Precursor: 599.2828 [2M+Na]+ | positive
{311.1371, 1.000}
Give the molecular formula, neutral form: C16H20N2O3. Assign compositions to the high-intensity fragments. 311.1371 C16H20N2NaO3+. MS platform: Bruker timsTOF Pro 2. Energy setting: stepped 20/40/60 eV. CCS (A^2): 240.4.
